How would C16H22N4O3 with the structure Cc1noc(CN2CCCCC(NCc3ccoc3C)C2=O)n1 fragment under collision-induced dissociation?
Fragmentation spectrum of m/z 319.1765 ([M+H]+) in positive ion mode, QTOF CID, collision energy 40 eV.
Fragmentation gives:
peak 84.0808 5
peak 95.0495 100
peak 96.0810 11
peak 180.1133 8
